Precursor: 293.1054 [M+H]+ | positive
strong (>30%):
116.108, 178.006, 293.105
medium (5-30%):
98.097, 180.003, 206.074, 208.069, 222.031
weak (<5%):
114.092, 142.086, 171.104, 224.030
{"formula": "C15H17ClN2O2", "fragments": "222.031 C11H9ClNO2+; 178.006 C9H5ClNO+; 142.086 C7H12NO2+; 116.108 C6H14NO+; 98.097 C6H12N+", "rdbe": "8", "groups": "amide; benzene ring; indole; morpholine; aryl chloride", "smiles": "c12ccccc1[nH]c(C(=O)N1CCOC(C)(C)C1)c2Cl", "instrument": "Bruker timsTOF Pro 2", "collision_energy": "20 eV", "ccs": "164.2"}
